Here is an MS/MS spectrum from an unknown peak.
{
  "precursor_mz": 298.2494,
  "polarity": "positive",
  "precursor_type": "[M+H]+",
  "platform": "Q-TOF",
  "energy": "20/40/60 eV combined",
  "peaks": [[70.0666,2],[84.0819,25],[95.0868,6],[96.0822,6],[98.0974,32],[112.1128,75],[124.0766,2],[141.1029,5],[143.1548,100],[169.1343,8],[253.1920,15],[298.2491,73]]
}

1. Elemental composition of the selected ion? C16H32N3O2+
2. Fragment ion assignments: 253.1920 C14H25N2O2+; 143.1548 C8H19N2+; 112.1128 C7H14N+; 98.0974 C6H12N+; 84.0819 C5H10N+
3. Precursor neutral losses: C2H7N (dimethylamine or ethylamine) to 253.1920
4. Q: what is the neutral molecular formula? C16H31N3O2
5. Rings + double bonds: 3
6. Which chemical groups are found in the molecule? alcohol, tertiary amine, urea
7. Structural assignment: CN(CC1(N(C)C)CCC1)C(=O)NC1CCCC1CCO
